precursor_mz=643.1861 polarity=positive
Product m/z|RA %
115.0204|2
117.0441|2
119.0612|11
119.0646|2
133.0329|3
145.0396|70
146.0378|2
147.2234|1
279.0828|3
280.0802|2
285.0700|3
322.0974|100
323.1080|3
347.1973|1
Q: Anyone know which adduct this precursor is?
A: [2M+H]+
Q: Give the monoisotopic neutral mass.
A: 321.0896
Q: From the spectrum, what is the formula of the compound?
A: C13H15N5O3S
Q: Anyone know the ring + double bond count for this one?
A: 9
Q: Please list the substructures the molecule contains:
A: amide; sulfone; benzene ring
Q: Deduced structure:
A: CC1(NC(=O)c2cccc(-n3cnnn3)c2)CCS(=O)(=O)C1
Q: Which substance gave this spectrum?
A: N-(3-methyl-1,1-dioxo-1lambda6-thiolan-3-yl)-3-(1H-1,2,3,4-tetrazol-1-yl)benzamide
Q: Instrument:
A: Bruker timsTOF Pro 2
Q: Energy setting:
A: 40 eV
Q: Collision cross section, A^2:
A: 237.9
